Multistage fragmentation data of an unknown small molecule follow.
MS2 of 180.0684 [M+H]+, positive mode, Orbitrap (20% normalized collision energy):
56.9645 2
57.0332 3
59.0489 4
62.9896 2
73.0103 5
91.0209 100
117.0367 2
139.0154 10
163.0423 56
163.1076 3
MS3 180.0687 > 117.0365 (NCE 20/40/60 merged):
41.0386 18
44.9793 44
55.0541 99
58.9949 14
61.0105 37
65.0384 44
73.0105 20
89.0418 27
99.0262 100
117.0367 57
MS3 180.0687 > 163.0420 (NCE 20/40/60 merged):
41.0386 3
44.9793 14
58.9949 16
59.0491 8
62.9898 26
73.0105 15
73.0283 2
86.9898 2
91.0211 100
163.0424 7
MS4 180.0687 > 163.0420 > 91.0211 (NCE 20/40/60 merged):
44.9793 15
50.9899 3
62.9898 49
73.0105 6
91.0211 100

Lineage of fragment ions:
C6H14NO3S+ -(CH5NO2)-> C5H9OS+
C6H14NO3S+ -(H3N)-> C6H11O3S+ -(C3H4O2)-> C3H7OS+
Empirical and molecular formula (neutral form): C6H13NO3S. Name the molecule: Fudosteine. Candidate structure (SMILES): NC(CSCCCO)C(=O)O.
